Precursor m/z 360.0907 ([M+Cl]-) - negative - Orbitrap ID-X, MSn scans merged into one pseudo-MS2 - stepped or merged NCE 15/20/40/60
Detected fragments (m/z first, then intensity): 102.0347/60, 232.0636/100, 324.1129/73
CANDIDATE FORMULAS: C21H15N3O (-0.7 ppm), C13H25ClNO4P (+1.0 ppm), C13H19N5O3S (+1.3 ppm); 22 CHNOPSFCl formulas within 5 ppm
FORMULA: C21H15N3O
PRECURSOR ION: C21H15ClN3O-
RDBE: 16
SMILES: c1(C(=O)Nc2ccccc2)ccccc1N=Cc1ccc(C#N)cc1
NAME: 2-[(4-cyanobenzylidene)amino]-N-phenylbenzamide
